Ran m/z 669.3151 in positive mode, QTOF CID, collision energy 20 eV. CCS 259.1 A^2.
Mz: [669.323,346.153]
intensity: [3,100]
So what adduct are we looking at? [2M+Na]+
Calc. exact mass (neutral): 323.1634
Which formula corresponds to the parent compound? C19H21N3O2
Top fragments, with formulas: 346.153 C19H21N3NaO2+
